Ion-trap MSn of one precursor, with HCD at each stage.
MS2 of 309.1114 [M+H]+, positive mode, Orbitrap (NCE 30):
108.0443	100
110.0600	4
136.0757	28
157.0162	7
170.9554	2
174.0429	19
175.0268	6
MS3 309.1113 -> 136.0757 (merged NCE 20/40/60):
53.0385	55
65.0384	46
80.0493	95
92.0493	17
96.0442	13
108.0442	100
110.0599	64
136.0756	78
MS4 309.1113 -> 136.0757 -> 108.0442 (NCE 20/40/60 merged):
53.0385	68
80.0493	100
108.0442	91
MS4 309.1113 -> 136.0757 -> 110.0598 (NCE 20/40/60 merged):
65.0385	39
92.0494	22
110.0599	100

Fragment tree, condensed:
C14H18ClN4O2+ -(C6H8ClN3O)-> C8H10NO+ -(C2H4)-> C6H6NO+
C14H18ClN4O2+ -(C6H8ClN3O)-> C8H10NO+ -(C2H2)-> C6H8NO+
1. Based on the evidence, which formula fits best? C14H17ClN4O2
2. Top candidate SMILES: CCOc1ncccc1CNC(=O)c1nn(CC)cc1Cl
3. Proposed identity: 4-CHLORO-N-[(2-ETHOXYPYRIDIN-3-YL)METHYL]-1-ETHYL-1H-PYRAZOLE-3-CARBOXAMIDE
